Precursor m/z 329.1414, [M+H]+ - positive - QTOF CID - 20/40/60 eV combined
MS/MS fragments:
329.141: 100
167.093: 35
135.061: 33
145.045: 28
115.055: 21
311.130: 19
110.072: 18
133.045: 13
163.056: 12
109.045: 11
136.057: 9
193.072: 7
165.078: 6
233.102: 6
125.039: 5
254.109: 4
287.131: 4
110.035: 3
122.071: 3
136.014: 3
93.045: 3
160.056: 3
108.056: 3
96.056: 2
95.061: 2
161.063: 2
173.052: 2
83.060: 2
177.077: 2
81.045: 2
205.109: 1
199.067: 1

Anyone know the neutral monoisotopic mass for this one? 328.1336. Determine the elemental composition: C17H17FN4O2. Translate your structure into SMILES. CN1CCn2nc(NC(=O)C3CC3c3ccc(F)cc3)cc2C1=O.
